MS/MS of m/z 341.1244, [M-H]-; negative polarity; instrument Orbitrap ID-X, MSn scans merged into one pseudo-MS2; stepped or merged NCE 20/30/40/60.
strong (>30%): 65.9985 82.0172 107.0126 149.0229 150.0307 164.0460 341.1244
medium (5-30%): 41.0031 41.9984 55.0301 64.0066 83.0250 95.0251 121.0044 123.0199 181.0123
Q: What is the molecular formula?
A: C17H18N4O4
Q: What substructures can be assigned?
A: amide; benzene ring; pyrimidine
Q: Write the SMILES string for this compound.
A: CCOc1ccc(CNC(=O)Cn2cnc3onc(C)c3c2=O)cc1
Q: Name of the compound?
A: N-[(4-ETHOXYPHENYL)METHYL]-2-{3-METHYL-4-OXO-4H,5H-[1,2]OXAZOLO[5,4-D]PYRIMIDIN-5-YL}ACETAMIDE
